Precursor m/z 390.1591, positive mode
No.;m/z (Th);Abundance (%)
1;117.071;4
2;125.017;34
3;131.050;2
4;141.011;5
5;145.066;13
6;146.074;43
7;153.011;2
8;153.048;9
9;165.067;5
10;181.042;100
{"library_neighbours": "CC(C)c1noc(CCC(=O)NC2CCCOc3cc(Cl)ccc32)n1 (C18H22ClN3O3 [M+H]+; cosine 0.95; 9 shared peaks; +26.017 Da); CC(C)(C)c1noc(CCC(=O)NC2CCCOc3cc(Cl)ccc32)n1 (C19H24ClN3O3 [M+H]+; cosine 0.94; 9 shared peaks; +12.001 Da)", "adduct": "[M+H]+", "neutral_mass": "389.1506", "formula": "C20H24ClN3O3", "fragments": "181.042 C10H10ClO+; 145.066 C10H9O+; 125.017 C7H6Cl+", "rdbe": "10", "groups": "amide, benzene ring, aryl chloride", "smiles": "O=C(CCc1nc(C2CCCC2)no1)NC1CCCOc2cc(Cl)ccc21", "name": "N-(8-chloro-2,3,4,5-tetrahydro-1-benzoxepin-5-yl)-3-(3-cyclopentyl-1,2,4-oxadiazol-5-yl)propanamide", "instrument": "Bruker timsTOF Pro 2", "collision_energy": "40 eV", "ccs": "200.9"}
